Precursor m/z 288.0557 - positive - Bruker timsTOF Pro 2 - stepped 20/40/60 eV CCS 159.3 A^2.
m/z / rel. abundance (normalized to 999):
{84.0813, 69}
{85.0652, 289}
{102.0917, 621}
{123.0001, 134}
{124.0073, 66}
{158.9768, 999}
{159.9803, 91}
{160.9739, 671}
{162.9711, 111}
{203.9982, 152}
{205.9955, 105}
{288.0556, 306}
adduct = [M+H]+
formula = C13H15Cl2NO2
smiles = O=C(Cc1c(Cl)cccc1Cl)NCC1CCCO1
name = 2-(2,6-dichlorophenyl)-N-[(oxolan-2-yl)methyl]acetamide
